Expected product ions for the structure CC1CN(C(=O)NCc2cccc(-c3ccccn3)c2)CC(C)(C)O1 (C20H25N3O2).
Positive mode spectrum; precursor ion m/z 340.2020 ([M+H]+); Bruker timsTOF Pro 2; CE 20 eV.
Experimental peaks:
mzs = [112.113, 130.124, 168.082, 185.108, 211.088, 340.202]
intensities = [66, 502, 77, 41, 527, 999]
CCS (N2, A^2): 181.8
